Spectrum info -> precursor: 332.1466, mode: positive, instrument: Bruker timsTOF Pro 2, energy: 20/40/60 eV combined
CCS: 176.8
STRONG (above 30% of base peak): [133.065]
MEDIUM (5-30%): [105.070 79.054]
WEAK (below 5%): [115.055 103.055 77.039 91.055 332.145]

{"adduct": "[M+H]+", "neutral_mass": "331.1384", "precursor_ion": "C19H20F2NO2+", "formula": "C19H19F2NO2", "rdbe": "10", "groups": "amide; benzene ring", "smiles": "CC(F)(F)c1cccc(NC(=O)CC2OCCc3ccccc32)c1"}
